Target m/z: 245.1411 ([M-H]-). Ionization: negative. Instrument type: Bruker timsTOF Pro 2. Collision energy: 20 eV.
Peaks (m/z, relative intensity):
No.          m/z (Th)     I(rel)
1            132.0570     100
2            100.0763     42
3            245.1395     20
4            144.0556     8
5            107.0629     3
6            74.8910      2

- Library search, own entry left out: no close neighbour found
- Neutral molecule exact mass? 246.1481
- Formula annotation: C13H18N4O
- Annotate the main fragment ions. 144.0556 C8H6N3-; 132.0570 C7H6N3-; 100.0763 C5H10NO-
- 2D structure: CCCNC(=O)CCNc1nc(C)ccc1C#N
